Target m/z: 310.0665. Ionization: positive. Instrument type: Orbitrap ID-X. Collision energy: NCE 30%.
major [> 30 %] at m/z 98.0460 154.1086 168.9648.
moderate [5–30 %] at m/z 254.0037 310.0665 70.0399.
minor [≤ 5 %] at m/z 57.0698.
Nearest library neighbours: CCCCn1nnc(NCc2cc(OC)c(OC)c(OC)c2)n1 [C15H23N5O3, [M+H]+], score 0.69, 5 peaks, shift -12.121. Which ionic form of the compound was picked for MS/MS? [M+H]+. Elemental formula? C12H16BrN5. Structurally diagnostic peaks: 57.0698 = butyl cation. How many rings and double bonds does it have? 7. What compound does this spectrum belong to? N-(4-bromobenzyl)-2-butyl-2H-tetrazol-5-amine. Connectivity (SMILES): CCCCn1nnc(NCc2ccc(Br)cc2)n1.
